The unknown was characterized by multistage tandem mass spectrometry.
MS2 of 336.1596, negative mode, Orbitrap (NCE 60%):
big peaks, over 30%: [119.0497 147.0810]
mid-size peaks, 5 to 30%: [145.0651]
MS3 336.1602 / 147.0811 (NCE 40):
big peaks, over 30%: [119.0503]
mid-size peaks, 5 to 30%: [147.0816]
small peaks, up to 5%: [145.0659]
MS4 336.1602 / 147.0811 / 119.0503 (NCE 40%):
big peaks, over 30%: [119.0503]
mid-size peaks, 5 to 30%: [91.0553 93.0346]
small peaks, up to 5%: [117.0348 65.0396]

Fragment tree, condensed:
C21H22NO3-, minus C11H11NO2 gives C10H11O-, minus C2H4 gives C8H7O-
Precursor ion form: [M-H]-
Candidate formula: C21H23NO3
Inferred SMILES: COc1cccc(C2(NC(=O)C3CCCc4c(O)cccc43)CC2)c1
